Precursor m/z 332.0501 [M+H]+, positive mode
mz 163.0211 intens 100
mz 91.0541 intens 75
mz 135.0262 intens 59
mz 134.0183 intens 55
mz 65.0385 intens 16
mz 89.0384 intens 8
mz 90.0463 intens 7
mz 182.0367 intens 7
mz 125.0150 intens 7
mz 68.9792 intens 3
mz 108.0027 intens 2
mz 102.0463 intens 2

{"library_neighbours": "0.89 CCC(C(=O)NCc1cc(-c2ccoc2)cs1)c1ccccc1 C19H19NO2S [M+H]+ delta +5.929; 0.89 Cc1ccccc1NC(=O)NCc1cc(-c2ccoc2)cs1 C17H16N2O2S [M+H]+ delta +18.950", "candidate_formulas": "C8H15F5NO3PS (-0.7 ppm), C17H14ClNO2S (-1.7 ppm), C18H9N3O2S (+3.9 ppm); 45 CHNOPSFCl formulas within 5 ppm", "formula": "C17H14ClNO2S", "precursor_ion": "C17H15ClNO2S+", "groups": "amide; benzene ring; furan; thiophene; aryl chloride", "smiles": "O=C(Cc1ccccc1Cl)NCc1cc(-c2ccoc2)cs1", "instrument": "Orbitrap ID-X, MSn scans merged into one pseudo-MS2", "collision_energy": "stepped or merged NCE 15/20/40/60"}
